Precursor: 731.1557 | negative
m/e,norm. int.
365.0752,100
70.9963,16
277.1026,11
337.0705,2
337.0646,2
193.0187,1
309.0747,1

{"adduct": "[2M-H]-", "formula": "C15H18N4O3S2", "smiles": "Cc1nnsc1C(=O)Nc1ccc(S(=O)(=O)N2CCCCC2)cc1", "instrument": "Bruker timsTOF Pro 2", "collision_energy": "stepped 20/40/60 eV", "ccs": "252.1"}
